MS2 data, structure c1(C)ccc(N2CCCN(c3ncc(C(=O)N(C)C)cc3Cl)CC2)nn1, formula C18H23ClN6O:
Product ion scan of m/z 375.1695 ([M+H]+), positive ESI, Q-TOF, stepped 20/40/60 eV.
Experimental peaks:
375.1701	100
176.1186	35
330.1120	35
150.1029	34
122.0717	25
212.0592	15
240.0905	10
148.0873	10
169.0166	8
177.1171	8
136.0873	5
294.1355	5
Collision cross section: 179.0
